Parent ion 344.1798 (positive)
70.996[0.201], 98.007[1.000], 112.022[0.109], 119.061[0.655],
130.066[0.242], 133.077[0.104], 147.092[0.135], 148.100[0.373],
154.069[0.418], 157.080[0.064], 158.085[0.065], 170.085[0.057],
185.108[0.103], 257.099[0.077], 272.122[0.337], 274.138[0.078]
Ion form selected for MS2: [M+H]+. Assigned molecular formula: C19H25N3OS. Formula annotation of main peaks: 272.122 C15H18N3S+; 154.069 C8H12NS+; 148.100 C9H12N2+; 147.092 C9H11N2+; 133.077 C8H9N2+; 130.066 C9H8N+; 119.061 C7H7N2+; 98.007 C4H4NS+. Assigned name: 1-{5-[(2-tert-butyl-1,3-thiazol-4-yl)methyl]-2,3,4,5-tetrahydro-1H-1,5-benzodiazepin-1-yl}ethan-1-one. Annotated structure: CC(=O)N1CCCN(Cc2csc(C(C)(C)C)n2)c2ccccc21. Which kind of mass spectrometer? Bruker timsTOF Pro 2. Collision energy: 60 eV. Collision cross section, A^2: 174.2.
